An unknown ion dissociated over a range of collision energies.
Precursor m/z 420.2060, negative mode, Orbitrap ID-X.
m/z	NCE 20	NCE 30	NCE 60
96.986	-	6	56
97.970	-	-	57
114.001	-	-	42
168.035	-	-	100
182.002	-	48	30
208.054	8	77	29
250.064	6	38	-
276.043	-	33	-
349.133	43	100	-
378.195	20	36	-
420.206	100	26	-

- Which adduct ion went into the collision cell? [M-H]-
- Fragment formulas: 349.133 C16H21N4O3S-
- Proposed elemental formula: C20H31N5O3S
- Proposed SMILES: CCCCNC(=O)C1CCN(c2nc(NC(C)=O)c(C(=O)N3CCCC3)s2)CC1
- Name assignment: N-BUTYL-1-[4-ACETAMIDO-5-(PYRROLIDINE-1-CARBONYL)-1,3-THIAZOL-2-YL]PIPERIDINE-4-CARBOXAMIDE
